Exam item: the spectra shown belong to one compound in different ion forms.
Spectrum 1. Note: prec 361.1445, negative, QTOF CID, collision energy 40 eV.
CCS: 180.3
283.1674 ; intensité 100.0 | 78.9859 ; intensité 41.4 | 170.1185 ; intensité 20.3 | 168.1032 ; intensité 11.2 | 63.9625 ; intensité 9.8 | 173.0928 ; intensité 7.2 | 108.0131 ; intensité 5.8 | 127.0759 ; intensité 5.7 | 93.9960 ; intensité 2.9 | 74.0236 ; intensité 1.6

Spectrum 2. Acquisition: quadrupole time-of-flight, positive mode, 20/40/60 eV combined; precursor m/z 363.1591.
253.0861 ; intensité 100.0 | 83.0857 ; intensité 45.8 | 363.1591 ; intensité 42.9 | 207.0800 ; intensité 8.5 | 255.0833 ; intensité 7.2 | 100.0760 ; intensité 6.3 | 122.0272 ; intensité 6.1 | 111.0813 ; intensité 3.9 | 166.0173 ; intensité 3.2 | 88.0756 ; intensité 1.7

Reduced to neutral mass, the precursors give 362.1518 from 361.1445 as [M-H]-; 362.1518 from 363.1591 as [M+H]+.
FORMULA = C15H26N2O6S
FRAGMENTS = from the [M-H]- precursor, 283.1674 C14H23N2O4-, 170.1185 C9H16NO2-, 168.1032 C9H14NO2-, 78.9859 CH3O2S-, 63.9625 O2S-
SMILES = CS(=O)(=O)N(CC(=O)O)CC1CN(C(=O)C2CCCCC2)CCO1
